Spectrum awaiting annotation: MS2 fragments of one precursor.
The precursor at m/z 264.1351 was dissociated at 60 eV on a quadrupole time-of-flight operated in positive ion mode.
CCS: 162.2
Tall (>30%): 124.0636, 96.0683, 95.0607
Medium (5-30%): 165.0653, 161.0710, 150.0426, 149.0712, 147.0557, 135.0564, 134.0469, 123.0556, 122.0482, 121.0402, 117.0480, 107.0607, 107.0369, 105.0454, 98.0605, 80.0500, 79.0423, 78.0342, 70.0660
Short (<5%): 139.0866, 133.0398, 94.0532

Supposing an [M+H]+ ion, M works out to 264.1351 - 1.0073 = 263.1278 Da.
The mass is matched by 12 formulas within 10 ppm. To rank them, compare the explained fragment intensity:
C13H17N3O3 +3.2 ppm, 98%
C7H18N7O2P +7.1 ppm, 88%
C8H18ClN7O +6.4 ppm, 76%
C10H18FN3O4 -1.2 ppm, 66%
On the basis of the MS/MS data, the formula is C13H17N3O3 (+3.2 ppm; 7 rings and double bonds).
Working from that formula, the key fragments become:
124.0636 C6H8N2O+, loss of C7H10NO2
122.0482 C6H6N2O+, loss of C7H12NO2
96.0683 C5H8N2+, loss of C8H10NO3
95.0607 C5H7N2+, loss of C8H11NO3
80.0500 C5H6N+, loss of C8H12N2O3
Result: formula C13H17N3O3, SMILES O=C1CCCC(C(=O)Nc2ccc(OC)nc2C)N1
